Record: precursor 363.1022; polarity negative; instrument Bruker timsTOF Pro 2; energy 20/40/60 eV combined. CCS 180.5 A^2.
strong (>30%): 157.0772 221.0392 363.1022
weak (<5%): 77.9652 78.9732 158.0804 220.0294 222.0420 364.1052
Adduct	[M-H]-
Formula	C17H20N2O5S
Smiles	Cc1ccc2cccnc2c1S(=O)(=O)NCC1(C(=O)O)CCOCC1
